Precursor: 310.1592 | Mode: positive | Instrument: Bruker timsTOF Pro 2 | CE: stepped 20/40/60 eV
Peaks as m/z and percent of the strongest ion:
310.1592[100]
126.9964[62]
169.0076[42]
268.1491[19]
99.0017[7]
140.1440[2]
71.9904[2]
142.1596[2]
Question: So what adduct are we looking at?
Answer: [M+H]+
Question: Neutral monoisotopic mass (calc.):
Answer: 309.1511
Question: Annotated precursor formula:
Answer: C15H24N3O2S+
Question: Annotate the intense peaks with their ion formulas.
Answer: 268.1491 C13H22N3OS+, 169.0076 C6H5N2O2S+, 126.9964 C4H3N2OS+, 99.0017 C3H3N2S+
Question: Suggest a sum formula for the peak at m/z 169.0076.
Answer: C6H5N2O2S+
Question: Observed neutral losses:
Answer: C2H2O (ketene) to 268.1491
Question: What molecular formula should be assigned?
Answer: C15H23N3O2S
Question: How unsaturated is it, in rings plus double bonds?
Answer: 6
Question: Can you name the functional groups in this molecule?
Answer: amide, thiazole
Question: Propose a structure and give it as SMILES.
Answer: CCCC1CCCN(C(=O)c2csc(NC(C)=O)n2)CC1
